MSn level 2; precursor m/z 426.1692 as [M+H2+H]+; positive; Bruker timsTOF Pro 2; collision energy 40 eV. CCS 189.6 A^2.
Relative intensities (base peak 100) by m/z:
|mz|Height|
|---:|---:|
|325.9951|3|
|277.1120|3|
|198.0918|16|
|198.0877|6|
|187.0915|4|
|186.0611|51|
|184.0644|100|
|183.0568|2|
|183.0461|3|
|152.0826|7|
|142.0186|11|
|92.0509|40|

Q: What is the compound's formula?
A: C22H22ClN5O2
Q: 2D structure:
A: O=C(NCc1ccc(OCc2cccnc2)cc1)c1nc(N2CCCC2)ncc1Cl
Q: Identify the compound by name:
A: 5-chloro-N-({4-[(pyridin-3-yl)methoxy]phenyl}methyl)-2-(pyrrolidin-1-yl)pyrimidine-4-carboxamide
